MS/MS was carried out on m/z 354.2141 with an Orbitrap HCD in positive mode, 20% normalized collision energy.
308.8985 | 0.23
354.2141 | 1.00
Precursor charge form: [M+Na]+
Candidate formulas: C14H29F4N3O (+0.6 ppm), C14H30ClN7 (-0.7 ppm), C9H27F2N9O2 (-2.1 ppm), C19H29N3O2 (-3.3 ppm), C17H28F3N3 (+4.1 ppm); 7 CHNOPSFCl formulas within 5 ppm
What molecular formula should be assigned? C19H29N3O2
RDBE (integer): 7
